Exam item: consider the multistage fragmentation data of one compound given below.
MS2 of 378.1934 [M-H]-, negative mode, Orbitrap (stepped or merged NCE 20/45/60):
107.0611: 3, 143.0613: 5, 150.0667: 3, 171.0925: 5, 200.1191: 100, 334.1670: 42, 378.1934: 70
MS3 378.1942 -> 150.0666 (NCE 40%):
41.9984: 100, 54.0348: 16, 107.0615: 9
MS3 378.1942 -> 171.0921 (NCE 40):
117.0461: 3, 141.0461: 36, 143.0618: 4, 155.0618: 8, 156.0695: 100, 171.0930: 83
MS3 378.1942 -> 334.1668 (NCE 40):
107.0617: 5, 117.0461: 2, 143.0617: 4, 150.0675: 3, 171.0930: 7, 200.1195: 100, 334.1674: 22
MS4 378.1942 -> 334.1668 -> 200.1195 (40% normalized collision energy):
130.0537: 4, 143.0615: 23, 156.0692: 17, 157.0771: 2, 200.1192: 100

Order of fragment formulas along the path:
C21H24N5O2- -(C14H16N2O)-> C7H8N3O-
C21H24N5O2- -(C10H13N3O2)-> C11H11N2-
C21H24N5O2- -(C2H4O)-> C19H20N5O- -(C7H6N2O)-> C12H14N3-
{"formula": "C21H25N5O2", "smiles": "CC1Cc2c(C(=O)N3CCC(c4c[nH]c5ncccc45)CC3)n[nH]c2C(C)O1"}
